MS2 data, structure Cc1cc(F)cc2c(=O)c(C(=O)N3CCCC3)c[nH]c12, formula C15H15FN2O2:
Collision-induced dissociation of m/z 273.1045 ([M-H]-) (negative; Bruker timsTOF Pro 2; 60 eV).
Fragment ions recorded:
[
x 132.0249 y 2 assignment C8H3FN-
x 147.0488 y 100 assignment C9H6FN-
x 156.0455 y 2 assignment C10H6NO-
x 175.0441 y 27 assignment C10H6FNO-
x 176.0515 y 25 assignment C10H7FNO-
x 201.0464 y 4 assignment C11H6FN2O-
]
CCS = 163.8
